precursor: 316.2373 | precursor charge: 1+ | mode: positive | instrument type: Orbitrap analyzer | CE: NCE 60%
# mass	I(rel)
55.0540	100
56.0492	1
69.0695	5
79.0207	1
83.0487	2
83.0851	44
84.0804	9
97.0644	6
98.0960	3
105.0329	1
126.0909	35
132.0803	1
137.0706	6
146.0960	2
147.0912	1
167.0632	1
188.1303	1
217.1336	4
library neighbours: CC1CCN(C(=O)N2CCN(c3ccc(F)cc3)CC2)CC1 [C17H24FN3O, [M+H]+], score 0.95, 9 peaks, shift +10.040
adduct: [M+H]+
formula: C19H29N3O
diagnostic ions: 84.0804 = tetrahydropyridinium (piperidine type)
groups: aniline nitrogen, urea, benzene ring, piperidine, piperazine
smiles: N1(c2cccc(C)c2C)CCN(C(=O)N2CCC(C)CC2)CC1
